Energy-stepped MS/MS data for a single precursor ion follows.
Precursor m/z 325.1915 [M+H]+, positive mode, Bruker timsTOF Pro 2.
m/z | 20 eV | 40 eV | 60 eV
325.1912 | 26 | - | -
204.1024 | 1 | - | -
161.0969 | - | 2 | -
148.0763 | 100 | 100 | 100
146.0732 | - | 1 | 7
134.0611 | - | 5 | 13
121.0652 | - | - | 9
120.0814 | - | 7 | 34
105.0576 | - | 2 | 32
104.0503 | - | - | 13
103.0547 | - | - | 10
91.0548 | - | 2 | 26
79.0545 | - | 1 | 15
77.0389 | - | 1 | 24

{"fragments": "148.0763 C9H10NO+; 134.0611 C8H8NO+; 120.0814 C8H10N+; 105.0576 C7H7N+; 104.0503 C7H6N+; 103.0547 C8H7+; 91.0548 C7H7+; 79.0545 C6H7+", "formula": "C20H24N2O2", "smiles": "COc1ccc(C2CCCN2C(=O)c2ccc(N(C)C)cc2)cc1"}
